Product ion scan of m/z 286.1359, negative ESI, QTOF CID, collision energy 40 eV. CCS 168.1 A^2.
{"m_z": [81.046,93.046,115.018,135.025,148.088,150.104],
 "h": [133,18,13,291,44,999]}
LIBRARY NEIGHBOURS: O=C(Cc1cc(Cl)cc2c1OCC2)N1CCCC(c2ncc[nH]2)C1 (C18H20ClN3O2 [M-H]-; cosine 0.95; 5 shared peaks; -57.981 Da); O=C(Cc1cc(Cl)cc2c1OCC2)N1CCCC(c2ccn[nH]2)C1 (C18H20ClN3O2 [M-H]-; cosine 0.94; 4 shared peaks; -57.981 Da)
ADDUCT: [M-H]-
CANDIDATE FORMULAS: C16H18FN3O (-0.7 ppm), C11H18F5N3 (+3.8 ppm), C14H23FNO2P (-6.5 ppm), C10H23ClFN3O3 (+6.9 ppm), C15H23ClFNO (-7.1 ppm); 16 CHNOPSFCl formulas within 10 ppm
FORMULA: C16H18FN3O
SMILES: C1CCN(C(=O)Cc2cccc(F)c2)CC1c1ccn[nH]1
NAME: 2-(3-fluorophenyl)-1-[3-(1H-pyrazol-5-yl)piperidin-1-yl]ethan-1-one
